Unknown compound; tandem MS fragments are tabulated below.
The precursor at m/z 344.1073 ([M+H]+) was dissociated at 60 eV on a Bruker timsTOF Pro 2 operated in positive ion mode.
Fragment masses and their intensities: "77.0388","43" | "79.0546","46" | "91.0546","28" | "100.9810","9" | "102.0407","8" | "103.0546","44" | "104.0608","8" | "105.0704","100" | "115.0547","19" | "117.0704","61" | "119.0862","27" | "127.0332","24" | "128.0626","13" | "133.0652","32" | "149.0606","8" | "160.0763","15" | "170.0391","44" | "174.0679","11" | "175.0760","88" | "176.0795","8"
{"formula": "C17H17N3O3S", "rdbe": "11", "groups": "amide; benzene ring", "smiles": "CCCc1nnc(NC(=O)c2cc(=O)c3cc(C)c(C)cc3o2)s1", "name": "6,7-dimethyl-4-oxo-N-(5-propyl-1,3,4-thiadiazol-2-yl)-4H-chromene-2-carboxamide"}
